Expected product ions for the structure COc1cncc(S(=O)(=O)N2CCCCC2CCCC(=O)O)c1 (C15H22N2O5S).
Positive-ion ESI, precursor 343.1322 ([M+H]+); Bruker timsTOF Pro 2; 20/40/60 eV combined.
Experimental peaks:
moderate (5–30 %):
154.1232	261.1595	124.1127	93.0214	241.0647	126.0554	82.0650	96.0812
major (> 30 %):
343.1330	325.1222	108.0448	170.1181	152.1076
Collision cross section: 175.7
